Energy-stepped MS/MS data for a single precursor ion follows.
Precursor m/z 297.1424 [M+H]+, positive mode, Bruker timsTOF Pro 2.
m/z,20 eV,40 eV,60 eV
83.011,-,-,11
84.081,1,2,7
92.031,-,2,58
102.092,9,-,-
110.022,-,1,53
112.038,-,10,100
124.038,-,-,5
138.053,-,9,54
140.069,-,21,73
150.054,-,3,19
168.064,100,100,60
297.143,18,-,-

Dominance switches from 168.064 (C6H9F3NO+) to 112.038 (C3H5F3N+) across the collision energy range.
Q: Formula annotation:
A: C12H19F3N2O3
Q: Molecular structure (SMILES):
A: CC1(O)CCN(C(=O)C2COCCN2CC(F)(F)F)C1
